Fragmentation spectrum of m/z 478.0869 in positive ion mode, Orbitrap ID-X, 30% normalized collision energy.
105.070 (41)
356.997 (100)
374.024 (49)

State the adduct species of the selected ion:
[M+H]+
Formula:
C21H21Cl2N5O2S
Which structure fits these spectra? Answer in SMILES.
CC(NC(=O)CSc1nnc(CC(=O)Nc2ccc(Cl)c(Cl)c2)n1C)c1ccccc1
